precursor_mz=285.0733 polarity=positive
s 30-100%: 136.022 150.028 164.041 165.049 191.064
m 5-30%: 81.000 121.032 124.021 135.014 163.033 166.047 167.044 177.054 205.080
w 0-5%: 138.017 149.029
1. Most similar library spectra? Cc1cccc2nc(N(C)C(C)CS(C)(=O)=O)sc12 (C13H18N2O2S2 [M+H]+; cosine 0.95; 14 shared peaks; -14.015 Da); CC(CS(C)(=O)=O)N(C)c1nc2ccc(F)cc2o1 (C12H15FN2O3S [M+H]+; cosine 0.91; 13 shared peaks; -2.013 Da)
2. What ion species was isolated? [M+H]+
3. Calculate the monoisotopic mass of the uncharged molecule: 284.0653
4. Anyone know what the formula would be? C12H16N2O2S2
5. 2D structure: CC(CS(C)(=O)=O)N(C)c1nc2ccccc2s1
6. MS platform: Bruker timsTOF Pro 2
7. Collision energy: 40 eV
8. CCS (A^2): 156.9
